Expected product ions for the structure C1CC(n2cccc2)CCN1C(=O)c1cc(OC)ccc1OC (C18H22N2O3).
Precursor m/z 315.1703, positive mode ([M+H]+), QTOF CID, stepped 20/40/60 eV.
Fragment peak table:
Mass:
77.039 92.026 107.013 107.050 109.065 122.037 150.032 165.056 315.171
int:
0.06 0.03 0.05 0.05 0.02 0.11 0.06 1.00 0.04
CCS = 177.4
